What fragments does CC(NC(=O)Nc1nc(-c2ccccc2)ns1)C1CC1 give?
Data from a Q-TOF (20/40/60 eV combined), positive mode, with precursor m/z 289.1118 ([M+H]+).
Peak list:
289.113,5 [C14H17N4OS+]
178.045,100 [C8H8N3S+]
151.033,2
136.022,42
104.050,25
103.042,3
75.002,4
Ion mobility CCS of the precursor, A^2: 170.5
